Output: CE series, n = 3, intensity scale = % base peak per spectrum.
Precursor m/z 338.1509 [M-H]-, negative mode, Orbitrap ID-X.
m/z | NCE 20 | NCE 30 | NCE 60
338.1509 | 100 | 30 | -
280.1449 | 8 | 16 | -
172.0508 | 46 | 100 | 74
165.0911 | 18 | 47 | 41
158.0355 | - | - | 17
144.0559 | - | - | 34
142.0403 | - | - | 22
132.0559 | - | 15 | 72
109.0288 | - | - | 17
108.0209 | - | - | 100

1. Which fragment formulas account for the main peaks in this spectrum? 280.1449 C17H18N3O-; 158.0355 C8H4N3O-; 144.0559 C8H6N3-; 142.0403 C8H4N3-; 132.0559 C7H6N3-
2. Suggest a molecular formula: C19H21N3O3
3. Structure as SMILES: Cc1cc(-c2ccc(OCCC(C)C)cc2)nc2cc(C(=O)O)nn12
